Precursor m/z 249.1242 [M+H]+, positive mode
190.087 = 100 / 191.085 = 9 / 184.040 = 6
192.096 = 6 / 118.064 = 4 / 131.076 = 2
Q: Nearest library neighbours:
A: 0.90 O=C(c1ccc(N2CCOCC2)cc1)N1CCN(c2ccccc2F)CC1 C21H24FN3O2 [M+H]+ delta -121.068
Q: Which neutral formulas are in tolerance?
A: C10H17FN2O4 (-1.3 ppm), C11H21O4P (-3.3 ppm), C13H16N2O3 (+3.3 ppm), C11H18F2N2S (+4.2 ppm), C13H16F4 (-7.6 ppm); 10 CHNOPSFCl formulas within 10 ppm
Q: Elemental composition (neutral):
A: C13H16N2O3
Q: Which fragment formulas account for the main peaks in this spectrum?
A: 191.085 C10H11N2O2+; 190.087 C11H12NO2+; 184.040 C11H6NO2+; 118.064 C8H8N+
Q: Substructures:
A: amide, carbamate, benzene ring
Q: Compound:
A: N-{1-[3-(2-oxo-1,3-oxazolidin-3-yl)phenyl]ethyl}acetamide
Q: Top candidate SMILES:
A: CC(=O)NC(C)c1cccc(N2CCOC2=O)c1
Q: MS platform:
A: Bruker timsTOF Pro 2
Q: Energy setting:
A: 20 eV
Q: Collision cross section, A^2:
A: 152.0
